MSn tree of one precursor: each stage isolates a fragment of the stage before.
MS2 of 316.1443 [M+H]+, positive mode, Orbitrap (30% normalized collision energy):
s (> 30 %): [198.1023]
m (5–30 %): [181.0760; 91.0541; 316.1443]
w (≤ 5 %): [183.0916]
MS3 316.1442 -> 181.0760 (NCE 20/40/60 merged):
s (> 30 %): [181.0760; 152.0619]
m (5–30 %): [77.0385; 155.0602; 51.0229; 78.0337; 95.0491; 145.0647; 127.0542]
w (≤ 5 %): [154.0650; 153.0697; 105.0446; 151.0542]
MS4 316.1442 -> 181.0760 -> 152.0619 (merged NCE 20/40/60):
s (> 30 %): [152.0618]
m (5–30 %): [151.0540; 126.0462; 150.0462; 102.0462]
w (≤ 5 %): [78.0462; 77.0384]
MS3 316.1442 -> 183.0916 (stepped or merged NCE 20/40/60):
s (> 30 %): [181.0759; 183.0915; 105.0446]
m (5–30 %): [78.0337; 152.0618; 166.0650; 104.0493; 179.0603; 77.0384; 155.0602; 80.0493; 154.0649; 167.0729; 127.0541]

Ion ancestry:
C20H18N3O+ -(C8H9NO)-> C12H9N2+ -(HN2)-> C12H8+
C20H18N3O+ -(C8H7NO)-> C12H11N2+
1. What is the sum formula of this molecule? C20H17N3O
2. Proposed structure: c1(CC(=O)NN=C(c2ccccc2)c2cccnc2)ccccc1
